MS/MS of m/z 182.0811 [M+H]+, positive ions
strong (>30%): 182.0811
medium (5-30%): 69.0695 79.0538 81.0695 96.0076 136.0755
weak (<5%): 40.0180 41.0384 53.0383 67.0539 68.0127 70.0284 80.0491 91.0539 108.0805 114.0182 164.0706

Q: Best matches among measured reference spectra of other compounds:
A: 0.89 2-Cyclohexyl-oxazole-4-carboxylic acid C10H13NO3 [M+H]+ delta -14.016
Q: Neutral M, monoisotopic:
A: 181.0739
Q: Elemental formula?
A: C9H11NO3
Q: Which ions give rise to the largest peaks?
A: 136.0755 C8H10NO+; 114.0182 C4H4NO3+; 96.0076 C4H2NO2+; 80.0491 C5H6N+; 69.0695 C5H9+; 68.0127 C3H2NO+; 67.0539 C5H7+; 41.0384 C3H5+
Q: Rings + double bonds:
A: 5
Q: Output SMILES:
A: O=C(O)c1coc(C2CCCC2)n1
Q: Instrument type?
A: Orbitrap ID-X
Q: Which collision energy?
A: NCE 20/45/60 merged
